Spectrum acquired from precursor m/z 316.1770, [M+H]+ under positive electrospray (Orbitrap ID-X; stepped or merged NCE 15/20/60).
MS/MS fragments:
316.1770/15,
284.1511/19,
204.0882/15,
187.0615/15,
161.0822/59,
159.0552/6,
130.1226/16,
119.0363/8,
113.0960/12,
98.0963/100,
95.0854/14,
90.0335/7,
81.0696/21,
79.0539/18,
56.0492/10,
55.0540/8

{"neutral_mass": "315.1695", "precursor_ion": "C16H22N5O2+", "fragments": "161.0822 C8H9N4+; 98.0963 C6H12N+; 81.0696 C6H9+", "formula": "C16H21N5O2", "rdbe": "9", "groups": "methoxy; urea; benzene ring", "smiles": "COCCC1(CNC(=O)Nc2cccc(-n3ccnn3)c2)CC1"}
